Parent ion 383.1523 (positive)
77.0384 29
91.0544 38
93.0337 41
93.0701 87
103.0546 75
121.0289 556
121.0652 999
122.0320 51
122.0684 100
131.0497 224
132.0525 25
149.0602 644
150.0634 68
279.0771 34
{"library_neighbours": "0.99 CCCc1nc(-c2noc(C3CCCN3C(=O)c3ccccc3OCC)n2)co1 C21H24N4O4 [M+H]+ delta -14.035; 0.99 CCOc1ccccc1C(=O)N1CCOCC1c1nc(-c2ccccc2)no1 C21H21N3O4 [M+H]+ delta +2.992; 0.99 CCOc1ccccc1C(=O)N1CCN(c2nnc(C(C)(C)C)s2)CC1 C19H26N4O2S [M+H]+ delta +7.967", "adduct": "[M+H]+", "formula": "C20H19FN4O3", "precursor_ion": "C20H20FN4O3+", "fragments": "149.0602 C9H9O2+, 131.0497 C9H7O+, 121.0652 C8H9O+, 121.0289 C7H5O2+, 93.0701 C7H9+", "diagnostic_ions": "77.0384 = phenyl", "groups": "amide; benzene ring; pyridine; pyrrolidine; aryl fluoride", "smiles": "c1cccc(C(=O)N2CCCC2c2nc(-c3ccc(F)cn3)no2)c1OCC", "instrument": "Bruker timsTOF Pro 2", "collision_energy": "40 eV", "ccs": "187.0"}
